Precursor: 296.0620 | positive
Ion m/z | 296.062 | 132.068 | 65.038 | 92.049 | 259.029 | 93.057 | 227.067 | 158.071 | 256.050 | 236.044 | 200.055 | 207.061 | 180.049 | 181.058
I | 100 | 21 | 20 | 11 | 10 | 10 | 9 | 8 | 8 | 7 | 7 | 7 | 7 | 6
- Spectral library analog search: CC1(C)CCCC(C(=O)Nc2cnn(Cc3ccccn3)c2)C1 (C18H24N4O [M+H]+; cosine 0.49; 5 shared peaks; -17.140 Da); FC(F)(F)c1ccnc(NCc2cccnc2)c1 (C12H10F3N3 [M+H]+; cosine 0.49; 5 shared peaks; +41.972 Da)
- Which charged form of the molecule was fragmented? [M+H]+
- What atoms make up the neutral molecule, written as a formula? C11H7F6N3
- Product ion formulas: 259.029 C11H4F5N2+; 256.050 C11H6F4N3+; 236.044 C11H5F3N3+; 227.067 C10H8F3N3+; 207.061 C10H7F2N3+; 158.071 C9H8N3+; 93.057 C6H7N+; 92.049 C6H6N+
- Ring/double-bond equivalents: 7
- Propose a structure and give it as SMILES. Nc1ccc(-n2nc(C(F)(F)F)cc2C(F)(F)F)cc1
- Which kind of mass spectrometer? Orbitrap ID-X
- CE: stepped or merged NCE 20/60
